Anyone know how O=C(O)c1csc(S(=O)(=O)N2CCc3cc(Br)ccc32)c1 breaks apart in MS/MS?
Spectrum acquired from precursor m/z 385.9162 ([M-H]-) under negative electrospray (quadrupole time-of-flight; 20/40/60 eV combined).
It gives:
- s, > 30 %: 78.9196 [Br-] / 195.9767 [C8H7BrN-] / 259.9381 [C8H7BrNO2S-]
- m, 5–30 %: 80.9809 [C4HS-]
- w, ≤ 5 %: 277.9647 / 385.9125 [C13H9BrNO4S2-]
